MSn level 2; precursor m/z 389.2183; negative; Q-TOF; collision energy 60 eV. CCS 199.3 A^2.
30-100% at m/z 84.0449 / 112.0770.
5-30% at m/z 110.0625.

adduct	[M+HCOO]-
candidate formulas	C19H28N4O2 (-3.3 ppm), C10H30FN8O2P (-3.6 ppm), C16H31F3O4 (+7.7 ppm), C9H29FN10OS (-8.6 ppm); 25 CHNOPSFCl formulas within 10 ppm
formula	C19H28N4O2
groups	amide; pyrrolidine; imidazole
smiles	Cn1cncc1C1CN(C(=O)CC2CCC2)CC1CNC(=O)C1CC1
